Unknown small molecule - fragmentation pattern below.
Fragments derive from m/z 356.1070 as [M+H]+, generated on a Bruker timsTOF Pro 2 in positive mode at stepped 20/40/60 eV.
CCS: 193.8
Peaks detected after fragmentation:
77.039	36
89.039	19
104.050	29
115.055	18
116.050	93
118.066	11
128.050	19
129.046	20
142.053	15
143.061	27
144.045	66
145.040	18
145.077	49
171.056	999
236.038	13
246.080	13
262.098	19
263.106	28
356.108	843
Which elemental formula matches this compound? C18H17N3O3S
Deduced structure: CCS(=O)(=O)c1ccc(NC(=O)c2cnn(-c3ccccc3)c2)cc1
Which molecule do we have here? N-[4-(ethanesulfonyl)phenyl]-1-phenyl-1H-pyrazole-4-carboxamide
